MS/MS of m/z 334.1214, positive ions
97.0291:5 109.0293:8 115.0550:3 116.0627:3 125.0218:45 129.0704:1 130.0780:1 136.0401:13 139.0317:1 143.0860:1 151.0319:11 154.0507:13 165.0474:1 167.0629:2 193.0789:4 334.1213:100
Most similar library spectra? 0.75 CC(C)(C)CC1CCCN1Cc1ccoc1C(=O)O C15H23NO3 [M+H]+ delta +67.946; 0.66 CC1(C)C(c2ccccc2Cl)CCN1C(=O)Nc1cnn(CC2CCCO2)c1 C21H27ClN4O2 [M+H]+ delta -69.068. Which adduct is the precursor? [M+H]+. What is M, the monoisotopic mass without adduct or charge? 333.1132. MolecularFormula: C18H20ClNO3. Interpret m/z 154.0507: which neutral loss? C11H13Cl. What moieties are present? carboxylic acid; tertiary amine; benzene ring; pyrrolidine; furan; aryl chloride. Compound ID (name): 3-{[3-(4-chlorophenyl)-2,2-dimethylpyrrolidin-1-yl]methyl}furan-2-carboxylic acid. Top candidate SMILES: CC1(C)C(c2ccc(Cl)cc2)CCN1Cc1ccoc1C(=O)O. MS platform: Bruker timsTOF Pro 2. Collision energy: 20/40/60 eV combined. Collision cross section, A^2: 176.2.
